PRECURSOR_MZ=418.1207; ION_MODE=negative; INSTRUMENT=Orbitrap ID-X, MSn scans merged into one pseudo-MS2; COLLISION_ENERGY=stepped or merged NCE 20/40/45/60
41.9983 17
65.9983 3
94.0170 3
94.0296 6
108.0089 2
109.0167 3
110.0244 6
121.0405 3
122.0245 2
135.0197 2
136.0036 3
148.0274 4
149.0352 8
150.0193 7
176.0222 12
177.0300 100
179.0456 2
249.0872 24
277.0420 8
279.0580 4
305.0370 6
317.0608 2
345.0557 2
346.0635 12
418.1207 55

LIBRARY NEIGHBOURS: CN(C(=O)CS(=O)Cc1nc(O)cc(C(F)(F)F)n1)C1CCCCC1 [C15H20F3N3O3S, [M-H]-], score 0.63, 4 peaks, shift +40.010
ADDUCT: [M-H]-
NEUTRAL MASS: 419.1293
FORMULA: C20H19F2N3O5
CLASS: Pyridines and derivatives / Pyridinecarboxylic acids and derivatives
GROUPS: amide, lactam, benzene ring, pyridine, aryl fluoride
SMILES: CC1CCOC2Cn3cc(C(=O)NCc4ccc(F)cc4F)c(=O)c(O)c3C(=O)N12
NAME: Dolutegravir
